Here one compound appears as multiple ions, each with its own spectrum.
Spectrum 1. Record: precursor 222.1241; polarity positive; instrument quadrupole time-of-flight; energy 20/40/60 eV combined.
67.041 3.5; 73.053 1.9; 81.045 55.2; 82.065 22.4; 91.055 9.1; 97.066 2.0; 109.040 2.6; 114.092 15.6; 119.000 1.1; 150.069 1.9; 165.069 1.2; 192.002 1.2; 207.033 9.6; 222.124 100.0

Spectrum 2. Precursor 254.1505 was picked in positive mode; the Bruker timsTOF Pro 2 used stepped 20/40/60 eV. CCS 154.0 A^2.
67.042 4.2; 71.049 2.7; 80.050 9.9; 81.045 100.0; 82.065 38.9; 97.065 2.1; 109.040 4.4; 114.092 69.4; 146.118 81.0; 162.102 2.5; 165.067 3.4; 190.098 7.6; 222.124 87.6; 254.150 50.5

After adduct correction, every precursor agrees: 253.1430 from 222.1241 as [M+H-CH3OH]+, 253.1432 from 254.1505 as [M+H]+.
{"formula": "C12H19N3O3", "fragments": "from the [M+H]+ precursor, 222.124 C11H16N3O2+, 146.118 C7H16NO2+, 114.092 C6H12NO+, 82.065 C5H8N+, 81.045 C4H5N2+", "smiles": "COCC1CC(OC)CN1C(=O)Cc1ccn[nH]1"}
